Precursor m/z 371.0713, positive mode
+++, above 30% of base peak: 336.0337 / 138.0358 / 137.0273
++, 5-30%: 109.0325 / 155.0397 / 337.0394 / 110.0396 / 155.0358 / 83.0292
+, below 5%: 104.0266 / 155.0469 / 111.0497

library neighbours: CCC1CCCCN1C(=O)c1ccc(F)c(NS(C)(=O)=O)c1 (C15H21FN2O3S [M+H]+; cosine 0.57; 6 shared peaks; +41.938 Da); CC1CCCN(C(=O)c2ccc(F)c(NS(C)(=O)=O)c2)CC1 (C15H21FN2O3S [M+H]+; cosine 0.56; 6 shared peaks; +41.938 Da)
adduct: [M+NH4]+
candidate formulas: C15H12FNO6S (+1.5 ppm), C7H15F3N5O2PS2 (+5.1 ppm), C15H13ClFN3O2S (-7.4 ppm), C9H21Cl2N3O3S2 (-7.5 ppm), C8H12F5N5OS2 (-8.1 ppm); 126 CHNOPSFCl formulas within 10 ppm
formula: C15H12FNO6S
fragments: 336.0337 C15H11FNO5S+, 138.0358 C7H5FNO+
smiles: COC(=O)c1cccc(S(=O)(=O)Nc2ccc(F)c(C(=O)O)c2)c1
instrument: Bruker timsTOF Pro 2
collision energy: stepped 20/40/60 eV
ccs: 249.9
